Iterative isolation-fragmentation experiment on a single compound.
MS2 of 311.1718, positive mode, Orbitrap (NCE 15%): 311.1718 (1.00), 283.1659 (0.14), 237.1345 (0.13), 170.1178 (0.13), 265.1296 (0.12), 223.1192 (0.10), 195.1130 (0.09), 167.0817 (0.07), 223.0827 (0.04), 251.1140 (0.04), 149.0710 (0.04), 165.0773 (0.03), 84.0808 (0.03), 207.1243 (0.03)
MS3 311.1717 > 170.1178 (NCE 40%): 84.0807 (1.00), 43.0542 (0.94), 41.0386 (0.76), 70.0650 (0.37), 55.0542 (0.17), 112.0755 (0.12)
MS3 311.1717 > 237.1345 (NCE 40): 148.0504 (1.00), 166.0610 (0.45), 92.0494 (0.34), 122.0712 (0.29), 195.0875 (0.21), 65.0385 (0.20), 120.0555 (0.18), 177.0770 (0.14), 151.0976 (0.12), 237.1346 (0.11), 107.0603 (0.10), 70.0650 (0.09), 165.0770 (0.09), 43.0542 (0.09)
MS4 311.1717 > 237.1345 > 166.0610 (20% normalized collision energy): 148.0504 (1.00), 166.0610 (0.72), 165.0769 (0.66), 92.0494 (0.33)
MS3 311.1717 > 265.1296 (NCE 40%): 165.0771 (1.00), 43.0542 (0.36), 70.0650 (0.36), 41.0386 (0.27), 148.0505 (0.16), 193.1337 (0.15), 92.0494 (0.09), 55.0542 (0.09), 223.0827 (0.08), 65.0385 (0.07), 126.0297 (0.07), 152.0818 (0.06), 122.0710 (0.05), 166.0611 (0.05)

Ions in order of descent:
C14H23N4O4+ -(C5H7N3O2)-> C9H16NO2+
C14H23N4O4+ -(C3H6O2)-> C11H17N4O2+ -(C4H9N)-> C7H8N3O2+
C14H23N4O4+ -(C2H6O)-> C12H17N4O3+
1. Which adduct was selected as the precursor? [M+H]+
2. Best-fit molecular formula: C14H22N4O4
3. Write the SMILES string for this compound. CCCOCC(=O)N1CCCC1c1n[nH]nc1C(=O)OCC
